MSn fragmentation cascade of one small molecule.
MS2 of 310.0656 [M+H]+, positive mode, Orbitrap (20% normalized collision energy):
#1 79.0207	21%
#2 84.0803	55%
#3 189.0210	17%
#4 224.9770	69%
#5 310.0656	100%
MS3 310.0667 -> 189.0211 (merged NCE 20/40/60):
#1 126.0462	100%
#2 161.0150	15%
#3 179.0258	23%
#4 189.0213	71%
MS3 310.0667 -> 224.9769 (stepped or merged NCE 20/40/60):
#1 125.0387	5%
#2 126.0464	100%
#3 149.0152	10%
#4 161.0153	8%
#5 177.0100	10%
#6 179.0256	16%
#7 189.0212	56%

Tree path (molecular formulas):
C15H17ClNO2S+ -(C5H11N)-> C10H6ClO2S+
FORMULA: C15H16ClNO2S
SMILES: O=S(=O)(c1ccc(Cl)c2ccccc12)N1CCCCC1
